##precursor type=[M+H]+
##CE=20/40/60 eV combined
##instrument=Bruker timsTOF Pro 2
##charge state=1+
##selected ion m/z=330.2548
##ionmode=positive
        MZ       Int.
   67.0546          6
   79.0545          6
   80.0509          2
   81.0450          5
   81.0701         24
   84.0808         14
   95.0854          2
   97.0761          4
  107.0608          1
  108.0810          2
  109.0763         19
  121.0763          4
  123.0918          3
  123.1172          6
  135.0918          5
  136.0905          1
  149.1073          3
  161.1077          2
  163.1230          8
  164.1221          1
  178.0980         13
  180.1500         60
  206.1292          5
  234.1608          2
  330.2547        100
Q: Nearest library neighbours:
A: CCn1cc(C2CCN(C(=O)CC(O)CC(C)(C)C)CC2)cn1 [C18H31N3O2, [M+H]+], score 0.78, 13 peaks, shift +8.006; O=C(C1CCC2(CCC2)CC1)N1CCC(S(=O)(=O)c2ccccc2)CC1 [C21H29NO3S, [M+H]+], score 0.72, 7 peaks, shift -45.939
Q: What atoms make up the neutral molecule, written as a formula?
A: C20H31N3O
Q: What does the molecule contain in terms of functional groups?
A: amide; piperidine; pyrazole
Q: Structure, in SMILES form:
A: CCn1cc(C2CCN(C(=O)C3CCC4(CCC4)CC3)CC2)cn1
